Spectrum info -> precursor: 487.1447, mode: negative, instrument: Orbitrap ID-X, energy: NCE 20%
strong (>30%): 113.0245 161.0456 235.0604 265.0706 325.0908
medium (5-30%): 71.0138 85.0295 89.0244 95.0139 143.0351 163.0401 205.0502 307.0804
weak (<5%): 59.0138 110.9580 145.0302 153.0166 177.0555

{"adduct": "[M-H]-", "neutral_mass": "488.1530", "precursor_ion": "C21H27O13-", "fragments": "265.0706 C13H13O6-; 235.0604 C12H11O5-; 205.0502 C11H9O4-; 163.0401 C9H7O3-; 161.0456 C6H9O5-; 113.0245 C5H5O3-; 95.0139 C5H3O2-; 71.0138 C3H3O2-", "diagnostic_ions": "163.0401 = coumarate, 113.0245 = hexuronic-acid or hexose ring fragment", "formula": "C21H28O13", "rdbe": "8", "class": "Phenylpropanoids and polyketides > Cinnamic acids and derivatives > Hydroxycinnamic acids and derivatives", "groups": "ester; phenol; alcohol; glycoside; benzene ring", "smiles": "O=C(C=Cc1ccc(O)cc1)OCC1OC(O)C(OC2OC(CO)C(O)C(O)C2O)C(O)C1O"}
